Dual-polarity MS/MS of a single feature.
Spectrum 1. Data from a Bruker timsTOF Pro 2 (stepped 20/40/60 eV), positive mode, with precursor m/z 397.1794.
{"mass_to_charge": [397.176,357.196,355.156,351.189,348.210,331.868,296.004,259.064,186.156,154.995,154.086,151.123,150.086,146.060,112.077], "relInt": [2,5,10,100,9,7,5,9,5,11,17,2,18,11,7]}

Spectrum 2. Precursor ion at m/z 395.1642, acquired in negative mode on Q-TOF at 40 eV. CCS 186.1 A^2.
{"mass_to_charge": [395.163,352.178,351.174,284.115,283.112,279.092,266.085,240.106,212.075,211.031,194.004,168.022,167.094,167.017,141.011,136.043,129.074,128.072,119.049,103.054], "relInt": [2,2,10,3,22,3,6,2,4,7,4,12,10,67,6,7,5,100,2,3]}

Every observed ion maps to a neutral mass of 396.1721 from 397.1794 as [M+H]+, 396.1715 from 395.1642 as [M-H]-.
Question: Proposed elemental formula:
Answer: C19H28N2O5S
Question: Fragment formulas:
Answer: from the [M-H]- precursor, 351.174 C18H27N2O3S-, 283.112 C13H19N2O3S-, 167.017 C8H7O2S-, 136.043 C4H10NO2S-, 128.072 C6H10NO2-
Question: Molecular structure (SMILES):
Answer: CCN(CC)S(=O)(=O)c1ccc(CCC(=O)N2CCC(C)(C(=O)O)C2)cc1
